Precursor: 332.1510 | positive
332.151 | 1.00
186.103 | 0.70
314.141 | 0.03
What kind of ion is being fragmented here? [M+H]+
So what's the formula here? C19H17N5O
What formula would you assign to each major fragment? 314.141 C19H16N5+; 186.103 C11H12N3+
Notes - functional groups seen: amide, nitrile, benzene ring
2D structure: c1ccc(C#N)cc1C(=O)NCCc1nnc(-c2ccccc2)n1C
Instrument: Orbitrap ID-X
Which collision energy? 20% (normalized)
